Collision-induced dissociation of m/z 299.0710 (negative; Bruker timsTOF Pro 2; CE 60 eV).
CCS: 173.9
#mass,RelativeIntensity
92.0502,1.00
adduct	[M-H]-
neutral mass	300.0780
precursor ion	C12H15N2O5S-
formula	C12H16N2O5S
groups	carboxylic acid; amide; aniline nitrogen; sulfonamide; benzene ring
name	2-{[2-(propane-1-sulfonamido)phenyl]formamido}acetic acid
smiles	CCCS(=O)(=O)Nc1ccccc1C(=O)NCC(=O)O
